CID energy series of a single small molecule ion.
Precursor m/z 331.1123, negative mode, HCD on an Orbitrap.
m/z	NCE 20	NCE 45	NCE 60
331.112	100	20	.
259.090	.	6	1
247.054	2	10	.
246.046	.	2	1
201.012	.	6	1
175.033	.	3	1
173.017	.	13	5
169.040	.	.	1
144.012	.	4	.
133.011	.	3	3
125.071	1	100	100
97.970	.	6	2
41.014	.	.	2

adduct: [M-H]-
fragments: 173.017 C9H5N2S-
formula: C17H20N2O3S
smiles: CCCCC(=O)Nc1nc(-c2ccccc2)c(C(=O)OCC)s1
